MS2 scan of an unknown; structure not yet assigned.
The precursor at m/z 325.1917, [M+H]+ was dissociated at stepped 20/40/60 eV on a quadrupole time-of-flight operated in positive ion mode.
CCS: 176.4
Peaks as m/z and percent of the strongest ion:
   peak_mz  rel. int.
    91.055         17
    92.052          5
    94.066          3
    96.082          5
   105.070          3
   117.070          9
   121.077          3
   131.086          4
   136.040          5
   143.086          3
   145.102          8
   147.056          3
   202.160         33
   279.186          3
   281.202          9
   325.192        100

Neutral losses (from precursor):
CO2 (carbon dioxide) to 281.202
Based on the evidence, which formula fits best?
C20H24N2O2
Give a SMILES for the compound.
CC1(CCc2ccccc2)CCN(Cc2ncccc2C(=O)O)C1
